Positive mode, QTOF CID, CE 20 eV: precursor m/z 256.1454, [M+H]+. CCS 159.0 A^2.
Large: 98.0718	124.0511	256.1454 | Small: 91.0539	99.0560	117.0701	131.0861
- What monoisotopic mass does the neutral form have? 255.1372
- Neutral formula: C15H17N3O
- Substructure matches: amide; benzene ring; pyrazole
- Assigned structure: Cn1nccc1NC(=O)CC1CC1c1ccccc1
